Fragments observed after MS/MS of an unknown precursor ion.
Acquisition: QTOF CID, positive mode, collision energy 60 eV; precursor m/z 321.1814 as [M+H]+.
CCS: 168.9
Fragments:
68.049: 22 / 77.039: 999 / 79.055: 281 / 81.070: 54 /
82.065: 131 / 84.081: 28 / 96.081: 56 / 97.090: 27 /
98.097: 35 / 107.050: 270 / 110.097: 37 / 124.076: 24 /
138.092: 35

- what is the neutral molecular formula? C17H24N2O4
- Inferred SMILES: CN(CC(=O)O)C1CCCN(C(=O)COc2ccccc2)CC1
- Any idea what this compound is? 2-{methyl[1-(2-phenoxyacetyl)azepan-4-yl]amino}acetic acid
